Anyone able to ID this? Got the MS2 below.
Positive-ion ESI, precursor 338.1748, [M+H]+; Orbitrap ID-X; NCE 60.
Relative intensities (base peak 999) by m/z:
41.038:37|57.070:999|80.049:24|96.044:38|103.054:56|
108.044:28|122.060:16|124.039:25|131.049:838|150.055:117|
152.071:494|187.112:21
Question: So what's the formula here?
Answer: C21H23NO3
Question: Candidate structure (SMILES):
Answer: CC(C)(C)c1ccc(C=CC(=O)Nc2ccc3c(c2)OCCO3)cc1
